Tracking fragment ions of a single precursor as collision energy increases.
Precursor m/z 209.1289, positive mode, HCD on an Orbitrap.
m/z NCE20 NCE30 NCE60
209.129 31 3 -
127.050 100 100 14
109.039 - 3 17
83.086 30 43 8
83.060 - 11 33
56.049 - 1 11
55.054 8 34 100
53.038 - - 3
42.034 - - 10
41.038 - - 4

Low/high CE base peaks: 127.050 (C5H7N2O2+) / 55.054 (C4H7+).
Adduct: [M+H]+
Formula: C11H16N2O2
Smiles: Cc1c(C(=O)O)cnn1C1CCCCC1
